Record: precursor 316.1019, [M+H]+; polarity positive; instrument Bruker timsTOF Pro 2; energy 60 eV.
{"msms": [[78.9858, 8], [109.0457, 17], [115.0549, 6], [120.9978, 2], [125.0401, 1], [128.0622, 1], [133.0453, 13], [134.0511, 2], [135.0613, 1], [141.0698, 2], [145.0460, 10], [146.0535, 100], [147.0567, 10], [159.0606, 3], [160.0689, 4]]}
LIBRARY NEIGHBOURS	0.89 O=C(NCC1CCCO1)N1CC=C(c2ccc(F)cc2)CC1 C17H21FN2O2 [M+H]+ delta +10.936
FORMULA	C14H18FNO4S
PRECURSOR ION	C14H19FNO4S+
FRAGMENTS	146.0535 C10H7F+; 145.0460 C10H6F+; 133.0453 C9H6F+; 109.0457 C7H6F+; 78.9858 CH3O2S+
DIAGNOSTIC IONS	109.0457 = fluorobenzyl
SMILES	c1(F)ccc(C2OCCC2CNC(=O)CS(C)(=O)=O)cc1
